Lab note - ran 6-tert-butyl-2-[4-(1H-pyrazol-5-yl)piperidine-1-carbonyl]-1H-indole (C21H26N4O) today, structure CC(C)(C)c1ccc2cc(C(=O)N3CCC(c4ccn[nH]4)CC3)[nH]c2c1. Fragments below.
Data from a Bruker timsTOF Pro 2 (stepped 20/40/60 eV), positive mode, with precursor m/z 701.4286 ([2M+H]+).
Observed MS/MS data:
135.0919 = 26 C8H11N2+, 152.1188 = 191 C8H14N3+, 178.0981 = 319 C9H12N3O+, 200.1080 = 196 C13H14NO+, 351.2194 = 999 C21H27N4O+
CCS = 266.4
